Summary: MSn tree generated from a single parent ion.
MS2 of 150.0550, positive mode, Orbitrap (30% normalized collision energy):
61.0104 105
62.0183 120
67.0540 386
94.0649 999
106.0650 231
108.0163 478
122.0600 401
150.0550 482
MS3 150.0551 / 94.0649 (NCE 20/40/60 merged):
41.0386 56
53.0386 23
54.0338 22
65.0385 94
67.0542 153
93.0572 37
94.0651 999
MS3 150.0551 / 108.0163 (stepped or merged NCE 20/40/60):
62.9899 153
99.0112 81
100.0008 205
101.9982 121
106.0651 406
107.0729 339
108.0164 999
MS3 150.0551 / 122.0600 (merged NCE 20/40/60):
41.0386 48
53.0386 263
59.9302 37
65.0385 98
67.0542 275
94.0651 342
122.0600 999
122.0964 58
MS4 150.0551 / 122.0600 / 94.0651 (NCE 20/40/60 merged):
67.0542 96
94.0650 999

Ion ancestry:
C8H8NO2+, minus C2O2 gives C6H8N+
C8H8NO2+, minus CO gives C7H8NO+, minus CO gives C6H8N+
adduct	[M+H-H2O]+
formula	C8H9NO3
class	Pyridines and derivatives / Pyridine carboxaldehydes
smiles	Cc1ncc(CO)c(C=O)c1O
name	pyridoxal
